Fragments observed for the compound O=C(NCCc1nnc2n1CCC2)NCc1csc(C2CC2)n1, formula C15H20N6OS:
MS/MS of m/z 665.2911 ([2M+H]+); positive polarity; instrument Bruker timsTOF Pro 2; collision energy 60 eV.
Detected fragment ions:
(136.087 : 0.04),(138.037 : 0.04),(153.114 : 0.09),(155.063 : 0.05),(179.093 : 1.00)
Collision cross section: 239.0
